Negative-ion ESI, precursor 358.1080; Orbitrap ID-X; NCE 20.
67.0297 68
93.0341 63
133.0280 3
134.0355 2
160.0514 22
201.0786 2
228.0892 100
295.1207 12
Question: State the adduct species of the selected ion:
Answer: [M+Cl]-
Question: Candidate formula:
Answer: C17H17N5O2
Question: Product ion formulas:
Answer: 228.0892 C11H10N5O-, 93.0341 C6H5O-, 67.0297 C3H3N2-
Question: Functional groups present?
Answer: nitrile; benzene ring; imidazole
Question: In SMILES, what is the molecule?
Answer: N#Cc1nc(COc2ccccc2)oc1NCCCn1ccnc1
Question: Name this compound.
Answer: 5-{[3-(1H-imidazol-1-yl)propyl]amino}-2-(phenoxymethyl)-1,3-oxazole-4-carbonitrile
